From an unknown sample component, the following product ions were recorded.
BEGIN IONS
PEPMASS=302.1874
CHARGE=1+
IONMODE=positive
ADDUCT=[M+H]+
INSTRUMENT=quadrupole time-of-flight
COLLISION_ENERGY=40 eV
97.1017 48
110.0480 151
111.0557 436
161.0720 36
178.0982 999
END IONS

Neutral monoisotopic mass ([M+H]+): 302.1874 - 1.0073 = 301.1801 Da
Taking C17H23N3O2 from the 17 candidates at 10 ppm (+3.6 ppm error, RDBE 8).
Here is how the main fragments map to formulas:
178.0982 C9H12N3O+, loss of C8H12O
161.0720 C9H9N2O+, loss of C8H15NO
111.0557 C5H7N2O+, loss of C12H17NO
110.0480 C5H6N2O+, loss of C12H18NO
97.1017 C7H13+, loss of C10H11N3O2
Annotated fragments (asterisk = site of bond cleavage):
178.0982 *Nc1ncccc1OCCCC#N
161.0720 *c1ncccc1OCCCC#N
111.0557 *Nc1ncccc1O*
110.0480 *Nc1ncccc1O*
Annotated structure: N-[3-(3-cyanopropoxy)pyridin-2-yl]-2-cyclohexylacetamide (C17H23N3O2), C(=O)(CC1CCCCC1)Nc1ncccc1OCCCC#N
